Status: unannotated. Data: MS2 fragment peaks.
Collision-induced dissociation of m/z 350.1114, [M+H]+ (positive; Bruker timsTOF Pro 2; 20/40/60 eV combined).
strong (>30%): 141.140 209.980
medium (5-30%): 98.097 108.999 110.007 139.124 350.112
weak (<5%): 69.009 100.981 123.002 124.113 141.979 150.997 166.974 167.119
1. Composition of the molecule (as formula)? C15H19N5OS2
2. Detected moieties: tertiary amine; urea; piperidine; piperazine; thiophene
3. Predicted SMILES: O=C(Nc1nnc(-c2ccsc2)s1)N1CCN2CCCCC2C1
